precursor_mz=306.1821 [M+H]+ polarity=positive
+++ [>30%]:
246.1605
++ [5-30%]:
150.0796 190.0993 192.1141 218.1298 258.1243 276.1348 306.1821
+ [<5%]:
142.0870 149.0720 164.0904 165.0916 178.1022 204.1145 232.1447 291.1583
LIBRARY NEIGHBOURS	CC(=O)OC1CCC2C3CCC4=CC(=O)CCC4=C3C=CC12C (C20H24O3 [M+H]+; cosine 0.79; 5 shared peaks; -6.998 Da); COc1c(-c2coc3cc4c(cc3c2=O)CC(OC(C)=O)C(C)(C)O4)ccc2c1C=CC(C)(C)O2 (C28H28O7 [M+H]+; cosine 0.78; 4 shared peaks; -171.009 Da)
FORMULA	C16H23N3O3
SMILES	COc1c(C)nc(C2CC2)nc1N1CCCC(C)(C(=O)O)C1
INSTRUMENT	Bruker timsTOF Pro 2
COLLISION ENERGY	40 eV
CCS	170.3
